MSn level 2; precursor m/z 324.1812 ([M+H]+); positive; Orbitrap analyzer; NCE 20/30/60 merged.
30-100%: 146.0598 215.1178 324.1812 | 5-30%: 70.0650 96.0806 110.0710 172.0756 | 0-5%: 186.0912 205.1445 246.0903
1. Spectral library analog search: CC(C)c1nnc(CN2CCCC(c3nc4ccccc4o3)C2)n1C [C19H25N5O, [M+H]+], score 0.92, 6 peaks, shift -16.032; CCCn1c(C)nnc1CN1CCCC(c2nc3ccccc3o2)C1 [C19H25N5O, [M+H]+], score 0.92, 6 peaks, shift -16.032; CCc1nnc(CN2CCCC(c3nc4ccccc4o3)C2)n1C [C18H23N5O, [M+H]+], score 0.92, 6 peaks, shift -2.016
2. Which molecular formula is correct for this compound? C18H21N5O
3. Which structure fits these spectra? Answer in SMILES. c1ccc2oc(C3CCCN(Cc4nnc5n4CCC5)C3)nc2c1
